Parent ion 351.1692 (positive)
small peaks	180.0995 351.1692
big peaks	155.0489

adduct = [M+H]+
formula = C19H21F3N2O
fragments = 180.0995 C8H13F3N+; 155.0489 C11H7O+
groups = amide; tertiary amine; benzene ring; piperidine; trifluoromethyl
smiles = N1(CC(F)(F)F)CCC(CNC(=O)c2cccc3ccccc23)CC1
instrument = Orbitrap ID-X
collision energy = NCE 30%
